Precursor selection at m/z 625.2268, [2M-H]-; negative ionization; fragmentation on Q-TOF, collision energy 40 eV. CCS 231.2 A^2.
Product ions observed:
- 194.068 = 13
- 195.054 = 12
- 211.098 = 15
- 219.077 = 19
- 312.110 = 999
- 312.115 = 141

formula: C15H15N5O3
smiles: Cn1c(=O)c2c(nc3n2CCN3c2ccccc2O)n(C)c1=O
